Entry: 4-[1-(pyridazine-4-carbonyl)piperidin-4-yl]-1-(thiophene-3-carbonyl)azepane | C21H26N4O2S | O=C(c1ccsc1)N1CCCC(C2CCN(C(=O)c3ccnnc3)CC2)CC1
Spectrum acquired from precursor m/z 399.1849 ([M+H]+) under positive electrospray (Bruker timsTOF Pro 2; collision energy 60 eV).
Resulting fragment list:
over 30%	110.9903
5 to 30%	81.0450 82.9952 109.0401
up to 5%	82.0290 107.0242
